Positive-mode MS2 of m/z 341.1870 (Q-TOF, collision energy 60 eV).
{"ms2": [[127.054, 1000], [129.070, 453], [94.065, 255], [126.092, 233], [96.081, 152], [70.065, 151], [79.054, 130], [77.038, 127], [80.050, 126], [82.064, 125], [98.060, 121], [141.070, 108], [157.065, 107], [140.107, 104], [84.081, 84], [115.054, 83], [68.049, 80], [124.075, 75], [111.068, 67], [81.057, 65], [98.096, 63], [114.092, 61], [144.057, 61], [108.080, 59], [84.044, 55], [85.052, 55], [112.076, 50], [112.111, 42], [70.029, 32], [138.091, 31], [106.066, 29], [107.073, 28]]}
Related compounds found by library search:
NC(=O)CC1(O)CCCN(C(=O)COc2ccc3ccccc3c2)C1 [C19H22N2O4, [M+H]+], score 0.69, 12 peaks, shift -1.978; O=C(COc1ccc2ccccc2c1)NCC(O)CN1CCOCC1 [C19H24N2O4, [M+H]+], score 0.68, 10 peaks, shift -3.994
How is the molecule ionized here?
[M+H]+
What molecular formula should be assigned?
C20H24N2O3
What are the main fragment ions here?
129.070 C10H9+, 127.054 C10H7+, 126.092 C7H12NO+, 96.081 C6H10N+, 94.065 C6H8N+
Q: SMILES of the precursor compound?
O=C(COc1ccc2ccccc2c1)NCC1CN(C2CC2)CCO1
